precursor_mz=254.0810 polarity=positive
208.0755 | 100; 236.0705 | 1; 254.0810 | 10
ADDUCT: [M+H]+
NEUTRAL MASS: 253.0739
FORMULA: C15H11NO3
NEUTRAL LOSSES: CH2O2 (formic acid (or H2O + CO)) to 208.0755
SMILES: O=C(O)Cc1cccc2oc(-c3ccccc3)nc12
INSTRUMENT: Orbitrap ID-X
COLLISION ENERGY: 20% (normalized)
